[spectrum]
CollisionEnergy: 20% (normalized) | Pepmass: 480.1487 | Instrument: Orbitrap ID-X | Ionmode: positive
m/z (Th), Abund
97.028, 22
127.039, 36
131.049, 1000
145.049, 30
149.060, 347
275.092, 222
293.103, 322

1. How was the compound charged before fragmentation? [M+NH4]+
2. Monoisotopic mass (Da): 462.1162
3. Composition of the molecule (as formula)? C22H22O11
4. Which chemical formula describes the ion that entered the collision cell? C22H26NO11+
5. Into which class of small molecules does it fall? Tannins
6. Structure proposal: O=C(C=Cc1ccccc1)OCC1OC(OC(=O)c2cc(O)c(O)c(O)c2)C(O)C(O)C1O
7. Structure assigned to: 1-O-Galloyl-6-O-cinnamoylglucose
